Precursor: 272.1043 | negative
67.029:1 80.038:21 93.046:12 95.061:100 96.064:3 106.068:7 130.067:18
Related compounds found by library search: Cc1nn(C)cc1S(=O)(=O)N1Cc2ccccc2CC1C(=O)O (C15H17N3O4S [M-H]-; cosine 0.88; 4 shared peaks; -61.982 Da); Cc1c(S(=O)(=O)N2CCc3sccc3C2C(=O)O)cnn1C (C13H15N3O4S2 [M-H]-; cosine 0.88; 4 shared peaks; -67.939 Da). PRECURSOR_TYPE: [M-H]-. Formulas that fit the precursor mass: C6H17ClFN7O2 (-0.2 ppm), C14H15N3O3 (+0.9 ppm), C12H17F2N3S (+1.7 ppm), C7H20FN5OS2 (+8.2 ppm); 25 CHNOPSFCl formulas within 10 ppm. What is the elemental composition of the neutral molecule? C14H15N3O3. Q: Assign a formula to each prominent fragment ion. 106.068 C7H8N-, 95.061 C5H7N2-, 93.046 C5H5N2-, 80.038 C4H4N2-. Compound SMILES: CCc1cc(C(=O)Nc2ccc(C)c(C(=O)O)c2)n[nH]1. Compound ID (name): 5-(5-ethyl-1H-pyrazole-3-amido)-2-methylbenzoic acid. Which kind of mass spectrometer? Bruker timsTOF Pro 2. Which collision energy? 40 eV. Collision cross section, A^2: 168.4.
